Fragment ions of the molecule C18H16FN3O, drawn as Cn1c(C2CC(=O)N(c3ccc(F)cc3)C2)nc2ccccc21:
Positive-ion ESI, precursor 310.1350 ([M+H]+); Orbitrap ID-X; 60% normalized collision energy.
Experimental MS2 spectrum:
peakList <- data.frame(mz = c(124.056, 187.087, 145.076, 159.092, 97.045, 178.067, 96.037, 133.076),
  intensity = c(999, 250, 155, 115, 39, 32, 23, 21))
